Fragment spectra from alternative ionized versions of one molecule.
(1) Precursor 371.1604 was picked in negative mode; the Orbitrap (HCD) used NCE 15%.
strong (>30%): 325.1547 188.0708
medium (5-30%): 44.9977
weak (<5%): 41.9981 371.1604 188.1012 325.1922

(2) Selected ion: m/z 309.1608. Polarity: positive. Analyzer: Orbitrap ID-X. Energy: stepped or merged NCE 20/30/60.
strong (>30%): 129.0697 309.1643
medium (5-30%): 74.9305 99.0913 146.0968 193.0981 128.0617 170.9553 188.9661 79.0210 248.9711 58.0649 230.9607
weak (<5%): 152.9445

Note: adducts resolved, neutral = 326.1622 from 371.1604 as [M+HCOO]-; 326.1641 from 309.1608 as [M+H-H2O]+.
1. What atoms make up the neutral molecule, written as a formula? C19H22N2O3
2. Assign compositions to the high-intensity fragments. from the [M+HCOO]- precursor, 325.1547 C19H21N2O3-, 188.0708 C11H10NO2-
3. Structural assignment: CCOc1ccc(NC(=O)NCC2(O)Cc3ccccc3C2)cc1
